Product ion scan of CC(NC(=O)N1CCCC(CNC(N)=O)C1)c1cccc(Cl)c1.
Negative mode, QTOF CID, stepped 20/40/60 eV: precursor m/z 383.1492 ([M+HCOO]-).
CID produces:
156.1143=0.19
180.0223=0.07
202.1194=0.03
294.1391=0.76
320.1163=0.03
337.1448=1.00
383.1495=0.12
